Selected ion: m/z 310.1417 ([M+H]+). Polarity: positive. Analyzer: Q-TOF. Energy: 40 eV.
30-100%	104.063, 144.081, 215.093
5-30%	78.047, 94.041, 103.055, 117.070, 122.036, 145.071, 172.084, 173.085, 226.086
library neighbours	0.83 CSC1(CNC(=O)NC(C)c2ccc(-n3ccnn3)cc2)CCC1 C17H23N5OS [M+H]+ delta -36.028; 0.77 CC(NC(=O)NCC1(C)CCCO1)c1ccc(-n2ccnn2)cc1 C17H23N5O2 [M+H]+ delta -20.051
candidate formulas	C9H20ClF4N5 (+0.3 ppm), C15H15N7O (+2.0 ppm), C14H19F4NO2 (-2.5 ppm), C11H23N3O5S (-4.6 ppm), C17H21F2NS (-6.0 ppm); 34 CHNOPSFCl formulas within 10 ppm
formula	C15H15N7O
smiles	CC(NC(=O)c1nccnc1N)c1ccc(-n2ccnn2)cc1
